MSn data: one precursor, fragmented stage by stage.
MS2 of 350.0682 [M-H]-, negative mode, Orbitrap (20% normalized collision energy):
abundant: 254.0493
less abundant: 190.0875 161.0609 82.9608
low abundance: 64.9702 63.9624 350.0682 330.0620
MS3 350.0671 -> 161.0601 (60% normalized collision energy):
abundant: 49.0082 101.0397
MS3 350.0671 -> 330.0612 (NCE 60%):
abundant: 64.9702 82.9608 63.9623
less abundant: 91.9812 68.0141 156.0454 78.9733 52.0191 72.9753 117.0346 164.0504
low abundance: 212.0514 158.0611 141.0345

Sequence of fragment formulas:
C14H15F3NO4S- -(C4H6F3NO2S)-> C10H9O2-
C14H15F3NO4S- -(FH)-> C14H14F2NO4S-
Identify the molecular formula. C14H16F3NO4S
Annotation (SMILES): COC(CNS(=O)(=O)CCC(F)(F)F)c1cc2ccccc2o1
Assigned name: N-[2-(1-benzofuran-2-yl)-2-methoxyethyl]-3,3,3-trifluoropropane-1-sulfonamide
